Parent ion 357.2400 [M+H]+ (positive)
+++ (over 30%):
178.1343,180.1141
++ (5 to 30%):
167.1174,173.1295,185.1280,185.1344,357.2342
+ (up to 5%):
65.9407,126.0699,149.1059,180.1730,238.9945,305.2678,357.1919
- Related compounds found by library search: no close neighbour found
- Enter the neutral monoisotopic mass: 356.2325
- Formulas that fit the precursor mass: C19H28N6O (+0.7 ppm), C11H32N8O3S (+2.6 ppm), C14H34FN4O3P (-7.1 ppm); 28 CHNOPSFCl formulas within 10 ppm
- Write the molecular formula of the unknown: C19H28N6O
- Looking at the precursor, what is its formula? C19H29N6O+
- Structure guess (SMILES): Cc1ccnc(N2CCN(C(=O)Nc3ccn(CC(C)(C)C)n3)CC2)c1
- Compound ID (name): N-[1-(2,2-dimethylpropyl)-1H-pyrazol-3-yl]-4-(4-methylpyridin-2-yl)piperazine-1-carboxamide
- Which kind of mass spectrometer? Bruker timsTOF Pro 2
- Collision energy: 20 eV
- Collision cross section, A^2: 265.2
